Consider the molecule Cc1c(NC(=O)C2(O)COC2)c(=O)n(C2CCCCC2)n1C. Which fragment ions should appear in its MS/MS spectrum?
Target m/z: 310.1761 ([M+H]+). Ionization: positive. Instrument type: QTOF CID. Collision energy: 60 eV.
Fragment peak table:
83.061 27 C4H7N2+
111.056 7 C5H7N2O+
123.043 7
126.067 11 C5H8N3O+
128.082 18 C5H10N3O+
138.067 100 C6H8N3O+
CCS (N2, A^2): 176.4
